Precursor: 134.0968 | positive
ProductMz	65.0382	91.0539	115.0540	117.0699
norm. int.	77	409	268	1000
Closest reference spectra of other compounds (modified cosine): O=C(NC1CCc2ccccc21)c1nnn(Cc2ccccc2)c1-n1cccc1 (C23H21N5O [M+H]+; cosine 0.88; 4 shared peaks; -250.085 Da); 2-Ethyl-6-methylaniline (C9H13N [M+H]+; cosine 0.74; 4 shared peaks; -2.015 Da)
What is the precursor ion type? [M+H]+
Which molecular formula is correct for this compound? C9H11N
Ion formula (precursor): C9H12N+
Any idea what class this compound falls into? Organonitrogen compounds / Amines
SMILES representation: c1cccc(C2CC2N)c1
Instrument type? Orbitrap ID-X
Which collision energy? stepped or merged NCE 15/20/60
